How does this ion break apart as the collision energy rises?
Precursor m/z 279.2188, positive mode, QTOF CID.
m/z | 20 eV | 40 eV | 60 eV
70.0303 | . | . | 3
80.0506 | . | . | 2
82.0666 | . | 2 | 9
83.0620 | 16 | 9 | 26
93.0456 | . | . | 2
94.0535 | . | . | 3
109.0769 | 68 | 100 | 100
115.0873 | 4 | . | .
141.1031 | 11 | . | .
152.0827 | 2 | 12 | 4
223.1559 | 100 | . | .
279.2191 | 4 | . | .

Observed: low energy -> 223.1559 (C11H19N4O+) base peak; high energy -> 109.0769 (C6H9N2+) base peak.
{"adduct": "[M+H]+", "fragments": "223.1559 C11H19N4O+; 152.0827 C7H10N3O+; 141.1031 C7H13N2O+; 109.0769 C6H9N2+; 83.0620 C4H7N2+", "formula": "C15H26N4O", "smiles": "C=CC(C)NC(=O)NC(C)c1cn(C(C)(C)C)nc1C", "name": "3-(but-3-en-2-yl)-1-[1-(1-tert-butyl-3-methyl-1H-pyrazol-4-yl)ethyl]urea"}
